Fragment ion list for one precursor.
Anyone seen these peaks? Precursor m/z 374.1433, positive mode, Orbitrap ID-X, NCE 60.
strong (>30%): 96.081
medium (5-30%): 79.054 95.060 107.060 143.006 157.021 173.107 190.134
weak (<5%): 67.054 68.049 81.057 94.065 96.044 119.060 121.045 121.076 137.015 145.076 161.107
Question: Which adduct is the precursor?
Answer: [M+H]+
Question: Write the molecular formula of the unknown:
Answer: C20H21ClFN3O
Question: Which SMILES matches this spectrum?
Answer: O=C(CCc1ccc(F)c(Cl)c1)N1CCC2CN(c3ccccn3)CC21
